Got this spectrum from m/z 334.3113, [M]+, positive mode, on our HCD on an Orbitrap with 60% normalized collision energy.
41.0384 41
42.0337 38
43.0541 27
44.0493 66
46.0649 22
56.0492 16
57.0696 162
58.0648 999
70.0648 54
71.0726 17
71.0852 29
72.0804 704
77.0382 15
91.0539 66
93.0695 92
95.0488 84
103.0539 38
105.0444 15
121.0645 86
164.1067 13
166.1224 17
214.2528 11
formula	C22H40NO+
class	Benzenoids > Phenol ethers
smiles	c1ccccc1OCC[N+](C)(C)CCCCCCCCCCCC
name	Domiphen
